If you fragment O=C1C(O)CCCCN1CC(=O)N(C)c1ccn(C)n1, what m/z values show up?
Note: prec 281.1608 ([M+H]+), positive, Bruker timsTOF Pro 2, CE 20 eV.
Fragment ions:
large, over 30%	170.082, 142.087
medium, 5 to 30%	114.091
Collision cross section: 158.9
